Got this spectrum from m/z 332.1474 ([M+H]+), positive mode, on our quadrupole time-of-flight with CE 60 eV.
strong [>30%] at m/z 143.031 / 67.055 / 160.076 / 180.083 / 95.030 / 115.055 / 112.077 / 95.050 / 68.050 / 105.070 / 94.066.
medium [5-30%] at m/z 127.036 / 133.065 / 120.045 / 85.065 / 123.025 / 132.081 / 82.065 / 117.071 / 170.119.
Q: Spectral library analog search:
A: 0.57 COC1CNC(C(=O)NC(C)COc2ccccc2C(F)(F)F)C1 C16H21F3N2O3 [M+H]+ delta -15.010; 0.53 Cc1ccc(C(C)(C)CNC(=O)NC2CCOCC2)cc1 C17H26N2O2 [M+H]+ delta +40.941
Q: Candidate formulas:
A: C16H20F3NO3 (+1.8 ppm), C14H17F4N5 (-5.7 ppm), C11H27ClN3O4P (-8.0 ppm), C12H16F3N7O (+9.9 ppm); 49 CHNOPSFCl formulas within 10 ppm
Q: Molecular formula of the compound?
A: C16H20F3NO3
Q: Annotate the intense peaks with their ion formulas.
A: 160.076 C10H10NO+, 115.055 C9H7+, 112.077 C6H10NO+, 68.050 C4H6N+, 67.055 C5H7+
Q: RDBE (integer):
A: 6
Q: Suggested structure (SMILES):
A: C1COCCC1C(=O)NC(C)COc1ccccc1C(F)(F)F
